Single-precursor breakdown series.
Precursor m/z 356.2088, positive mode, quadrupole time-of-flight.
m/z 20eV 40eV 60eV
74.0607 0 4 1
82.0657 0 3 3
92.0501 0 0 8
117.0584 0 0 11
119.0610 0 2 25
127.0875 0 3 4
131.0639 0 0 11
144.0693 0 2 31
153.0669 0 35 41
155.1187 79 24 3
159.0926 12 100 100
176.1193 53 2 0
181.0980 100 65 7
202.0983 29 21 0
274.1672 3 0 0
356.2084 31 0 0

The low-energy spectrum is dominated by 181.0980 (C9H13N2O2+), the high-energy spectrum by 159.0926 (C10H11N2+).
Adduct: [M+H]+
Fragments: 202.0983 C11H12N3O+; 181.0980 C9H13N2O2+; 176.1193 C10H14N3+; 159.0926 C10H11N2+; 155.1187 C8H15N2O+; 153.0669 C7H9N2O2+; 144.0693 C9H8N2+; 119.0610 C7H7N2+
Formula: C19H25N5O2
Name: 3-cyclobutaneamido-N-[2-(1-methyl-1H-indazol-3-yl)ethyl]azetidine-1-carboxamide
Smiles: Cn1nc(CCNC(=O)N2CC(NC(=O)C3CCC3)C2)c2ccccc21
